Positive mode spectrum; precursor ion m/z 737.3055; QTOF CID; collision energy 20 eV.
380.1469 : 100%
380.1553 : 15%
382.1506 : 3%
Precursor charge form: [2M+Na]+. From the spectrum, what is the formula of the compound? C20H23NO5. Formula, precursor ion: C40H46N2NaO10+. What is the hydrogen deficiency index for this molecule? 10.
